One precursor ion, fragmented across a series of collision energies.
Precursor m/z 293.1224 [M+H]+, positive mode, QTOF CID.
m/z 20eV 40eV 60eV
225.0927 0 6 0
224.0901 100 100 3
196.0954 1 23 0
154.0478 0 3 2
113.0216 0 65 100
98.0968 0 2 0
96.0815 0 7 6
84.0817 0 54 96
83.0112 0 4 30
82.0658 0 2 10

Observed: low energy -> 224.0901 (C9H13F3NO2+) base peak; high energy -> 113.0216 (C3H4F3O+) base peak.
Fragments	224.0901 C9H13F3NO2+; 196.0954 C8H13F3NO+; 113.0216 C3H4F3O+; 84.0817 C5H10N+; 83.0112 C2H2F3+; 82.0658 C5H8N+
Formula	C11H15F3N4O2
Smiles	O=C(COCC(F)(F)F)N1CCCC1Cn1ccnn1
